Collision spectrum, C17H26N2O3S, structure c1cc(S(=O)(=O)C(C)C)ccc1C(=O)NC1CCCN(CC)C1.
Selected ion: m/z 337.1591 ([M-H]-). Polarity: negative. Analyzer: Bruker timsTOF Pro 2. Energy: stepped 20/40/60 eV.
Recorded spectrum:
major (over 30%)	139.9940 [C6H4O2S-], 183.0481 [C9H11O2S-], 337.1595 [C17H25N2O3S-]
moderate (5 to 30%)	76.0322 [C6H4-], 107.0190 [C3H7O2S-]
CCS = 192.0
